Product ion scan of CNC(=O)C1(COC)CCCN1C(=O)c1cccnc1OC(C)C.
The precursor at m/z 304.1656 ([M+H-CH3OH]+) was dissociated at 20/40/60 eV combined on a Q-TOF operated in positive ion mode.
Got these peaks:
122.0241	100
262.1194	49
304.1661	38
94.0289	31
164.0712	31
110.0604	14
141.1028	10
82.0652	7
84.0812	7
100.0760	7
135.0557	6
219.0777	5
277.1548	5
232.1078	4
234.1241	4
203.0820	4
123.0926	3
124.0402	3
66.0344	2
